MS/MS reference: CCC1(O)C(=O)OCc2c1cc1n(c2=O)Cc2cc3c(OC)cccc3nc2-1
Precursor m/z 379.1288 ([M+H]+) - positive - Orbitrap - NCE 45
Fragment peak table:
Ion m/z,I(rel),annotation
198.0785,11,
250.1099,24,C16H14N2O+
251.1175,8,C16H15N2O+
278.1053,17,C17H14N2O2+
279.1129,20,C17H15N2O2+
307.1444,13,C19H19N2O2+
320.1157,32,C19H16N2O3+
335.1391,100,C20H19N2O3+
